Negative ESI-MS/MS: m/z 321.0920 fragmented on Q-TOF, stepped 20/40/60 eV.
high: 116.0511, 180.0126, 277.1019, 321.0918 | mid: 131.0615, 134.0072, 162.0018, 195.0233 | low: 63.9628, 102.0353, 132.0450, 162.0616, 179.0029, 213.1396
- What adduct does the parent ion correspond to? [M-H]-
- Which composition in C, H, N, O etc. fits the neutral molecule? C15H18N2O4S
- Structural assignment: Cc1ccc(C#N)cc1S(=O)(=O)N1CCC(C(=O)O)C(C)C1
